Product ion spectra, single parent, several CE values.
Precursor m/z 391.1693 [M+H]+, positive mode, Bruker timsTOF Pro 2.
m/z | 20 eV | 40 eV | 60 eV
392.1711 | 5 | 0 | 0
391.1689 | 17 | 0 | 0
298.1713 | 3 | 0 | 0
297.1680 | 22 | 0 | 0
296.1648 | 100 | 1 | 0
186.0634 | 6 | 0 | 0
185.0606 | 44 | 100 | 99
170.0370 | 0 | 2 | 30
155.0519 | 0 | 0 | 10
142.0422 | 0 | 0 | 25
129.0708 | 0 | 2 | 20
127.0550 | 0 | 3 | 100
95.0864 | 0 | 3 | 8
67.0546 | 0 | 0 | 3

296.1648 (C19H22NO2+) rules the low-energy spectrum, and 127.0550 (C10H7+) rules the high-energy one.
FORMULA: C20H26N2O4S
SMILES: COc1cc2ccccc2cc1C(=O)NCC1(NS(C)(=O)=O)CCCCC1
